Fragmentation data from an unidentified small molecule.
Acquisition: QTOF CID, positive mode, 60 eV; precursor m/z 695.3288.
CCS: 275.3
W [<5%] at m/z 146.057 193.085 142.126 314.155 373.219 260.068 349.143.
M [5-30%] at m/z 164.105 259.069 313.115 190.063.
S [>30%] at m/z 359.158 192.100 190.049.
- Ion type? [2M+Na]+
- What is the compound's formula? C17H24N2O5
- Annotated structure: CC1(C)C(OCC)CC1(NC(=O)c1oc(C2CC2)nc1C)C(=O)O
